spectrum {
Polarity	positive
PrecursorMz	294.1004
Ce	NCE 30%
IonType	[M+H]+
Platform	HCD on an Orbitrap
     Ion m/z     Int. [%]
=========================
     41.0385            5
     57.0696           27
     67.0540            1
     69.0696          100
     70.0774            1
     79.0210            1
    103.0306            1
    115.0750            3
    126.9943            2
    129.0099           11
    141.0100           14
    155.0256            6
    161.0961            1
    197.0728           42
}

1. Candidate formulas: C14H16ClN3O2 (+0.1 ppm), C13H16N3O3P (+0.7 ppm), C11H20Cl2F3N (+2.2 ppm), C10H17FN3O4P (-3.2 ppm), C11H17ClFN3O3 (-3.8 ppm); 17 CHNOPSFCl formulas within 5 ppm
2. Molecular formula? C14H16ClN3O2
3. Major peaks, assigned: 197.0728 C11H14ClO+, 141.0100 C7H6ClO+, 129.0099 C6H6ClO+, 69.0696 C5H9+, 57.0696 C4H9+
4. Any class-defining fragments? 57.0696 = butyl cation
5. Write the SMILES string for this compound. CC(C)(C)C(=O)C(Oc1ccc(Cl)cc1)n1cncn1
6. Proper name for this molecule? triadimefon
